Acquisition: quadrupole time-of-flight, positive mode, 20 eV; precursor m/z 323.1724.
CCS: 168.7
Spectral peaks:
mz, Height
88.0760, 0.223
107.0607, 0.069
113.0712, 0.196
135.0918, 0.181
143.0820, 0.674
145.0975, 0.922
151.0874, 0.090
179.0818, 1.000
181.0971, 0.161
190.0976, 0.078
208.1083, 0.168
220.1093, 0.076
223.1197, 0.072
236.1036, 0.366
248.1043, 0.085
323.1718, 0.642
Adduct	[M+H]+
Formula	C15H22N4O4
Smiles	O1CCCC(C(=O)N2CC(=O)N(CCOC)C2)C1c1cn[nH]c1
